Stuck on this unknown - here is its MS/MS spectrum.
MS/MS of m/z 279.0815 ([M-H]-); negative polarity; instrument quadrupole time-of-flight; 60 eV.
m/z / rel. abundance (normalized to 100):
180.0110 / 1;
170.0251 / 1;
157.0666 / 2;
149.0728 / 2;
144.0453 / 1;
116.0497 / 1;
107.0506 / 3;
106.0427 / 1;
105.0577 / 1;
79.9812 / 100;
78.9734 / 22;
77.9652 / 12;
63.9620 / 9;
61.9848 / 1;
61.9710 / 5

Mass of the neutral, [M-H]- basis: 279.0815 + 1.0073 = 280.0888 Da
Formula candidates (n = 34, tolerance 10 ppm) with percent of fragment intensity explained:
C10H17FN2O4S -1.9 ppm, 97%
C13H16N2O3S +2.2 ppm, 100%
C7H17N6O2PS +5.9 ppm, 100%
Rather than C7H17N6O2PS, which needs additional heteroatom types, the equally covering C13H16N2O3S is selected (+2.2 ppm, RDBE 7).
What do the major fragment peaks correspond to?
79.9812 H2NO2S-, loss of C13H13NO
78.9734 HNO2S-, loss of C13H14NO
77.9652 NO2S-, loss of C13H15NO
63.9620 O2S-, loss of C13H15N2O
61.9710 NOS-, loss of C13H15NO2
Annotated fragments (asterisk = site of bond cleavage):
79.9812 *S(N)(=O)=O
78.9734 *S(N)(=O)=O
77.9652 *S(N)(=O)=O
Record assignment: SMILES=Cc1ccc(S(N)(=O)=O)c(C(=O)NC2CC=CC2)c1; formula=C13H16N2O3S
